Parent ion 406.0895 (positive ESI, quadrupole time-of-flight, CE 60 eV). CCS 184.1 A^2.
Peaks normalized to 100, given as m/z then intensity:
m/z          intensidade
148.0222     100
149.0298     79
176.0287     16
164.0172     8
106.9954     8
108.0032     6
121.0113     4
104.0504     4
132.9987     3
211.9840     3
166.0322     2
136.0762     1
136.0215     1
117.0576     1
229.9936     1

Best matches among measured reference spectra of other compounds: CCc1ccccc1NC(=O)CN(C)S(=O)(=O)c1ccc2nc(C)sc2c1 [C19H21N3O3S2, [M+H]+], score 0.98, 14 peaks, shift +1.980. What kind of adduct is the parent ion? [M+H]+. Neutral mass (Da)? 405.0817. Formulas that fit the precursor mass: C18H19N3O4S2 (+1.3 ppm), C10H19Cl2F2N9S (-1.7 ppm), C13H12ClF4N9 (-4.5 ppm), C19H20NO5PS (+5.5 ppm); 199 CHNOPSFCl formulas within 10 ppm. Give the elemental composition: C18H19N3O4S2. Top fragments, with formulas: 149.0298 C8H7NS+, 148.0222 C8H6NS+, 104.0504 C7H6N+. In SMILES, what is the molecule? COc1cccc(NC(=O)CN(C)S(=O)(=O)c2ccc3nc(C)sc3c2)c1.
